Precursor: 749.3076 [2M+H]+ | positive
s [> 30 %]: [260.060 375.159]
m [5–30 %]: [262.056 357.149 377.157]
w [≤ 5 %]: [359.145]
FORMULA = C19H23ClN4O2
INSTRUMENT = Bruker timsTOF Pro 2
COLLISION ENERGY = stepped 20/40/60 eV
CCS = 260.2
